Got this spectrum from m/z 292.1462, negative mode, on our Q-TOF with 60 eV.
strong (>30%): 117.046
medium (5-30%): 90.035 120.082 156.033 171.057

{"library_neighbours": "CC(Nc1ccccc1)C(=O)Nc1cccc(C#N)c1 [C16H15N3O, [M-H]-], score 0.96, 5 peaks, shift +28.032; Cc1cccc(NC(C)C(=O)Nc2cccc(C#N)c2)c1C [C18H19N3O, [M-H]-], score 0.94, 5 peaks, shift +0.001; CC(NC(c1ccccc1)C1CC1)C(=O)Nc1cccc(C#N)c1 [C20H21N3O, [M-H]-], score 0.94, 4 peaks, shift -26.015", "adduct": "[M-H]-", "neutral_mass": "293.1528", "formula": "C18H19N3O", "fragments": "171.057 C10H7N2O-, 156.033 C9H4N2O-, 120.082 C8H10N-, 117.046 C7H5N2-, 90.035 C6H4N-", "smiles": "C(C)(Nc1cc(C)cc(C)c1)C(=O)Nc1cccc(C#N)c1"}
